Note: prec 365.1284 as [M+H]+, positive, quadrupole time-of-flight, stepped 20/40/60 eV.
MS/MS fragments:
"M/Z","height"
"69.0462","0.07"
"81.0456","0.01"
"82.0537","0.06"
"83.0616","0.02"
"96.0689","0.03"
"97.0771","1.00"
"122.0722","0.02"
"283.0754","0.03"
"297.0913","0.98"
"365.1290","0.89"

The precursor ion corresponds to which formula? C16H21N4O4S+. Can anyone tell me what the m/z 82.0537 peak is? C4H6N2+. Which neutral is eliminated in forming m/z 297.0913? C3H4N2. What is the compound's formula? C16H20N4O4S. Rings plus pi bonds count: 9. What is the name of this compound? 4-(2,3-dihydro-1,4-benzodioxine-5-sulfonyl)-2-(1H-imidazol-2-yl)-1-methylpiperazine. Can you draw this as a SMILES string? c1ccc(S(=O)(=O)N2CCN(C)C(c3ncc[nH]3)C2)c2c1OCCO2.
